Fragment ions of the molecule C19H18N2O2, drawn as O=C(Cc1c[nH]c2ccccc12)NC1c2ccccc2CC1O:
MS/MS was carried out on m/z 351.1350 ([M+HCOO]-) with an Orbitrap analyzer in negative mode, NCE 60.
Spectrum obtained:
41.9981 61 CNO-
44.9977 100
116.0501 25 C8H6N-
128.0500 34 C9H6N-
130.0656 77 C9H8N-
146.0605 98 C9H8NO-
148.0762 44 C9H10NO-
156.0448 29 C10H6NO-
